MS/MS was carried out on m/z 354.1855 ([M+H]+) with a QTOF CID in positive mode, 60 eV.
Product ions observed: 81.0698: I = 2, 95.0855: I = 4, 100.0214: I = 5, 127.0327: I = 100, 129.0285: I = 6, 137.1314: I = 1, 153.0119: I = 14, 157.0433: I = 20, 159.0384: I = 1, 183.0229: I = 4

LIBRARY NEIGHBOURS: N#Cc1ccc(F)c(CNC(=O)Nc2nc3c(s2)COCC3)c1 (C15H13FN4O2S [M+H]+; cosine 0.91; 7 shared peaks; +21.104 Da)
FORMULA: C17H27N3O3S
SMILES: CC1CC(C)(C)CC(CO)(NC(=O)Nc2nc3c(s2)COCC3)C1
